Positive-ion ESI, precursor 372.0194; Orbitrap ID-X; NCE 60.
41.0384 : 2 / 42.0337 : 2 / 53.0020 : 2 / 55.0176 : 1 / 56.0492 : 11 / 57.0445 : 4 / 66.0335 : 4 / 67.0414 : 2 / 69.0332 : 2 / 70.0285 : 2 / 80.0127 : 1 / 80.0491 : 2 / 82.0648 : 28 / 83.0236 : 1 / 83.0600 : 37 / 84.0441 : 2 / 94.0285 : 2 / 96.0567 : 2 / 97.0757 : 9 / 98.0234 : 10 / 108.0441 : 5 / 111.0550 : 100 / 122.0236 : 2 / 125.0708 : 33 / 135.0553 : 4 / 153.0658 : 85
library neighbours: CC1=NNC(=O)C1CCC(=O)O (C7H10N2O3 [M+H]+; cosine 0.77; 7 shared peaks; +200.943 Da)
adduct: [M+H]+
neutral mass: 371.0131
formula: C13H14IN3O2
precursor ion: C13H15IN3O2+
groups: amide, lactam, benzene ring
smiles: CC1=NNC(=O)C(CC(=O)Nc2ccc(I)cc2)C1
